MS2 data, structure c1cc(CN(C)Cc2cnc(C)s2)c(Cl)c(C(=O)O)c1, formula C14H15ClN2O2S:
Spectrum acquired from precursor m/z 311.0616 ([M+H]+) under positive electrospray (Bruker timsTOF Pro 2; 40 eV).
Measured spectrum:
**Intense** 112.0220
**Moderate** 70.9957,169.0055
**Faint** 100.0222,133.0289
Collision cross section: 169.7
